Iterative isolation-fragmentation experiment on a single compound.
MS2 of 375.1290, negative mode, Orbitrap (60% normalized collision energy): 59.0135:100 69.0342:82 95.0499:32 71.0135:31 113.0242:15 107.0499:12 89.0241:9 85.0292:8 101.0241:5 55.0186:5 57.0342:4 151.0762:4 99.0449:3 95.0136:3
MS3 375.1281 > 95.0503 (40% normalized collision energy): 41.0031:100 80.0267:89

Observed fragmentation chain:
C16H23O10- -(C10H16O9)-> C6H7O-
Which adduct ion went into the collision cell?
[M-H]-
Anyone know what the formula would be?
C16H24O10
Where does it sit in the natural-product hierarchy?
Terpenoids; Monoterpenoids; Iridoids monoterpenoids
Structure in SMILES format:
CC1C(O)CC2C(C(=O)O)=COC(OC3OC(CO)C(O)C(O)C3O)C21
Give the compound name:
Loganic acid
It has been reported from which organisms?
Strychnos lucida, Strychnos nux-vomica, among others
